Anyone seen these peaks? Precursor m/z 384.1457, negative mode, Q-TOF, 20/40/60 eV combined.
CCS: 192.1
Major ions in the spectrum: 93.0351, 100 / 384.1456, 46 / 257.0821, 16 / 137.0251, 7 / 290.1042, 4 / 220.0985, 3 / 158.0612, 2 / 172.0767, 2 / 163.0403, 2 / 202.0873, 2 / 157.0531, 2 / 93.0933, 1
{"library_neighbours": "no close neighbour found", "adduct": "[M-H]-", "formula": "C21H23NO6", "fragments": "290.1042 C15H16NO5-; 257.0821 C15H13O4-; 220.0985 C12H14NO3-; 137.0251 C7H5O3-; 93.0351 C6H5O-", "smiles": "O=C(O)CC1CN(C(=O)c2ccccc2OCCOc2ccccc2)CCO1", "name": "2-{4-[2-(2-phenoxyethoxy)benzoyl]morpholin-2-yl}acetic acid"}
